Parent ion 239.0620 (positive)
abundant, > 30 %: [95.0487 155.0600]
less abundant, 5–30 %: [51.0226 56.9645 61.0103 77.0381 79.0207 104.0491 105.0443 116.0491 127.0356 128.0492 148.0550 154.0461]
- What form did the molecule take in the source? [M+H]+
- Formulas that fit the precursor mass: C6H9ClF2N6 (+0.8 ppm), C14H7FN2O (+2.0 ppm), C11H8F2N2O2 (-2.8 ppm), C6H14N4O2S2 (-4.6 ppm), C6H11FN4O3S (+4.8 ppm); 9 CHNOPSFCl formulas within 5 ppm
- What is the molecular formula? C11H8F2N2O2
- MS2 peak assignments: 155.0600 C10H7N2+; 128.0492 C9H6N+; 77.0381 C6H5+
- What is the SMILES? O=C(O)c1cnn(-c2ccccc2)c1C(F)F
- Which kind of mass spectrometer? Orbitrap ID-X
- Collision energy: NCE 60%
